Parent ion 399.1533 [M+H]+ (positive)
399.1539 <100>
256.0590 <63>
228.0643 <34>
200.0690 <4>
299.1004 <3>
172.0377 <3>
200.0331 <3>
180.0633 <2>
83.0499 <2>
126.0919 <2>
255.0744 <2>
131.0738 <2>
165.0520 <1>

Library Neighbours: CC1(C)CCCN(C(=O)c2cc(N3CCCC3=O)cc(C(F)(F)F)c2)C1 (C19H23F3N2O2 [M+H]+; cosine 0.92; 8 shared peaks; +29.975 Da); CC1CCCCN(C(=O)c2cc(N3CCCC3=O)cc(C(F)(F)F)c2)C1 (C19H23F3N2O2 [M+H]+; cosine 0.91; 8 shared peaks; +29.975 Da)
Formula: C19H21F3N2O4
Fragments: 256.0590 C12H9F3NO2+, 228.0643 C11H9F3NO+, 200.0690 C10H9F3N+
Smiles: O=C1CCCN1c1cc(C(=O)N2CCOCC23CCOC3)cc(C(F)(F)F)c1
Name: 1-(3-{2,9-dioxa-6-azaspiro[4.5]decane-6-carbonyl}-5-(trifluoromethyl)phenyl)pyrrolidin-2-one
Instrument: Bruker timsTOF Pro 2
Collision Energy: 20/40/60 eV combined
Ccs: 190.3
